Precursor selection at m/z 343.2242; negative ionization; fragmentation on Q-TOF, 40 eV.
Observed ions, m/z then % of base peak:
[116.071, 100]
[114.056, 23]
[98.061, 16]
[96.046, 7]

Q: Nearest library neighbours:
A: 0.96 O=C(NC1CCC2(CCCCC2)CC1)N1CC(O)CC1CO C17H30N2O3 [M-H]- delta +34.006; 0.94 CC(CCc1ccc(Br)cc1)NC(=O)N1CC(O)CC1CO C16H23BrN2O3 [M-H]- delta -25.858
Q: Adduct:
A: [M+HCOO]-
Q: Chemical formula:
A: C16H30N2O3
Q: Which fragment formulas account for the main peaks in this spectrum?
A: 116.071 C5H10NO2-; 114.056 C5H8NO2-; 98.061 C5H8NO-
Q: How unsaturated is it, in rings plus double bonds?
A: 3
Q: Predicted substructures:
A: alcohol; urea; pyrrolidine
Q: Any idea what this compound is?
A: (2S,4S)-4-hydroxy-2-(hydroxymethyl)-N-[4-(propan-2-yl)cycloheptyl]pyrrolidine-1-carboxamide
Q: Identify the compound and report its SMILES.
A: CC(C)C1CCCC(NC(=O)N2CC(O)CC2CO)CC1
